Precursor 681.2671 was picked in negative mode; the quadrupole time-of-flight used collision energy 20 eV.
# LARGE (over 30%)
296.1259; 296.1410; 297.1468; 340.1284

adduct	[2M-H]-
formula	C18H19N3O4
fragments	340.1284 C18H18N3O4-, 296.1410 C17H18N3O2-
smiles	N(C(=O)C1CCc2ncncc2C1)C(C(=O)O)c1cccc(OC)c1
